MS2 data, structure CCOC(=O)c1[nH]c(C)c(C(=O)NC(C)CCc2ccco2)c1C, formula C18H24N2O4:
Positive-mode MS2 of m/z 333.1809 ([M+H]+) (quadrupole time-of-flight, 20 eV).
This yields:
5–30 %:
148.0399 [C8H6NO2+],333.1812 [C18H25N2O4+],287.1392 [C16H19N2O3+],140.1074 [C8H14NO+],168.1025 [C9H14NO2+]
> 30 %:
194.0818 [C10H12NO3+]
